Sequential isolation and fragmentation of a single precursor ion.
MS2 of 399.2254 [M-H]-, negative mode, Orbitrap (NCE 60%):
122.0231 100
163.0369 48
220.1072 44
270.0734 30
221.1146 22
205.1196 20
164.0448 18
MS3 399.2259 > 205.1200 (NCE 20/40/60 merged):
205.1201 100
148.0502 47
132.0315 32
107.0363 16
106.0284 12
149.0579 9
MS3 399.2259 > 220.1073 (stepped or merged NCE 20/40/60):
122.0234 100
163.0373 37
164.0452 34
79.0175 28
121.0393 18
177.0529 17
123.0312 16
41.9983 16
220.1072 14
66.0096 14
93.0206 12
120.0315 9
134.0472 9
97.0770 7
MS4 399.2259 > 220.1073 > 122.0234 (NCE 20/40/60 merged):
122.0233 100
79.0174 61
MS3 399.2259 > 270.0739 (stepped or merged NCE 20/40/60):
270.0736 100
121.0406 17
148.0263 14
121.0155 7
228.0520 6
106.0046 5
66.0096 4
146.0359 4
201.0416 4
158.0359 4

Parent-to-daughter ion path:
C19H27N8O2- -(C10H14N2O2)-> C9H13N6-
C19H27N8O2- -(C10H15N2O)-> C9H12N6O-
C19H27N8O2- -(C8H19N)-> C11H8N7O2-
Formula: C19H28N8O2
Smiles: CCCCNc1nc(N)c2[nH]c(=O)n(Cc3ccc(OCCN(C)C)nc3)c2n1
